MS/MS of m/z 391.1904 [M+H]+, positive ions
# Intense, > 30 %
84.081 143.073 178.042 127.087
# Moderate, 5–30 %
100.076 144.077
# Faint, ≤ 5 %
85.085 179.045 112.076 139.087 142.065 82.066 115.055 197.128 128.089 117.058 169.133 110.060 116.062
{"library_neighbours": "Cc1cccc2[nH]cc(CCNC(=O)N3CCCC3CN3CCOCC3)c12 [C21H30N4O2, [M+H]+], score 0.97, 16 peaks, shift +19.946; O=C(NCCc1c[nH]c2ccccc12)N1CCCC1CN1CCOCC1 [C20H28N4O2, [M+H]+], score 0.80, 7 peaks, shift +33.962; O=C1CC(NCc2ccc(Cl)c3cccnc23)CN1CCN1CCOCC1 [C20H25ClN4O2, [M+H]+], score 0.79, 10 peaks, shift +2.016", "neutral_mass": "390.1823", "formula": "C20H27ClN4O2", "smiles": "O=C(NCCc1c[nH]c2cc(Cl)ccc12)N1CCCC1CN1CCOCC1", "name": "N-[2-(6-chloro-1H-indol-3-yl)ethyl]-2-[(morpholin-4-yl)methyl]pyrrolidine-1-carboxamide", "instrument": "Bruker timsTOF Pro 2", "collision_energy": "60 eV", "ccs": "185.7"}
